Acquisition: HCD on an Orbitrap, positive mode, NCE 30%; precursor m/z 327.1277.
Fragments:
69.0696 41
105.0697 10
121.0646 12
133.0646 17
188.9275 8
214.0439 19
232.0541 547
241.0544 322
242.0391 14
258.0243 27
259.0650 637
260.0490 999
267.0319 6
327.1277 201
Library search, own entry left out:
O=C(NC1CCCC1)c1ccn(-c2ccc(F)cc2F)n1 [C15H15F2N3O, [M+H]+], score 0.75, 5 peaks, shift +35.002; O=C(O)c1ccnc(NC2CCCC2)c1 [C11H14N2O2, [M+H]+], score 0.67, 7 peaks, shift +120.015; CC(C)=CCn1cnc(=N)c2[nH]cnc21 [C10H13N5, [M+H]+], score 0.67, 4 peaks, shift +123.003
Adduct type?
[M+H]+
Provide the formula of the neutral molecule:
C17H18N4OS
What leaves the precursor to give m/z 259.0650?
C5H8
RDBE:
11
What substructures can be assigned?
amide, thiophene, pyrazole, pyrimidine
Resolved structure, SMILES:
Cc1cc(C(=O)NC2CCCC2)nc2cc(-c3cccs3)nn12
Molecule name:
N-CYCLOPENTYL-7-METHYL-2-(THIOPHEN-2-YL)PYRAZOLO[1,5-A]PYRIMIDINE-5-CARBOXAMIDE
